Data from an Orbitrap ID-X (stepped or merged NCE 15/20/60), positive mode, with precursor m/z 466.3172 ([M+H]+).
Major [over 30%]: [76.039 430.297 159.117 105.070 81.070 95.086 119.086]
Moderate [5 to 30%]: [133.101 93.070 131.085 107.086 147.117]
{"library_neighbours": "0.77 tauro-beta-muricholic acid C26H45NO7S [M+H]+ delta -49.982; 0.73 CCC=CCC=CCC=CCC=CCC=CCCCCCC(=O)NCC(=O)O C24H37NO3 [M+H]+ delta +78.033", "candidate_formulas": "C22H40ClN9 (+0.9 ppm), C18H41FN9O2P (-1.2 ppm), C26H43NO6 (+1.9 ppm); 23 CHNOPSFCl formulas within 5 ppm", "formula": "C26H43NO6", "class": "Lipids and lipid-like molecules / Steroids and steroid derivatives", "name": "Gly-beta-MCA", "smiles": "O=C(O)CNC(=O)CCC(C)C1CCC2C3C(O)C(O)C4CC(O)CCC4(C)C3CCC12C"}
